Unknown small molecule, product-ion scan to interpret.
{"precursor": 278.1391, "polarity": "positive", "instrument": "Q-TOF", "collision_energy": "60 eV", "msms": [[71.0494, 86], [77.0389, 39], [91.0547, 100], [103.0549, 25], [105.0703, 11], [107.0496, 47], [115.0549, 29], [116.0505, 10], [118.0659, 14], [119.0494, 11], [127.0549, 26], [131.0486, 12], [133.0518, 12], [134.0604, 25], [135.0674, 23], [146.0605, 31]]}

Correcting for [M+H]+, the parent compound comes out at 278.1391 - 1.0073 = 277.1318 Da.
Candidates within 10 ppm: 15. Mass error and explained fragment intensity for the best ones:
C15H19NO4 +1.5 ppm, 100%
C8H16FN7O3 +7.1 ppm, 76%
C13H16FN5O -7.5 ppm, 100%
C15H20ClN3 -9.9 ppm, 76%
Tie-break: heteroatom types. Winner C15H19NO4 (+1.5 ppm, RDBE 7); runner-up C13H16FN5O needs more element kinds.
Interpreting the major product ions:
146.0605 C9H8NO+, loss of C6H12O3
107.0496 C7H7O+, loss of C8H13NO3
91.0547 C7H7+, loss of C8H13NO4; benzyl/tropylium
77.0389 C6H5+, loss of C9H15NO4; phenyl
71.0494 C4H7O+, loss of C11H13NO3
Give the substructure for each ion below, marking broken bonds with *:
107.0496 *C(*)c1cccc(O)c1
77.0389 *c1cccc(*)c1
71.0494 *C1CCCO1
Matched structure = 3-{4-[(2R)-oxolane-2-carbonyl]morpholin-2-yl}phenol, C15H19NO4, O=C(C1CCCO1)N1CCOC(c2cccc(O)c2)C1
